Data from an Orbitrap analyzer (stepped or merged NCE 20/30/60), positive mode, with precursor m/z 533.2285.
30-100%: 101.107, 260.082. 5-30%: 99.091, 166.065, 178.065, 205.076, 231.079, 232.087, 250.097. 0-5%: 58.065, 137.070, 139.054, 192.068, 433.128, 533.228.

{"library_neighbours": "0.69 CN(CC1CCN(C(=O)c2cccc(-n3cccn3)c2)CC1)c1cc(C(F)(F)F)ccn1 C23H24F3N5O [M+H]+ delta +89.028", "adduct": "[M+H]+", "neutral_mass": "532.2198", "formula": "C29H27F3N6O", "rdbe": "18", "class": "Benzene and substituted derivatives / Anilides", "smiles": "Cc1ccc(C(=O)Nc2ccc(CN3CCN(C)CC3)c(C(F)(F)F)c2)cc1C#Cc1cnc2ccnn2c1"}
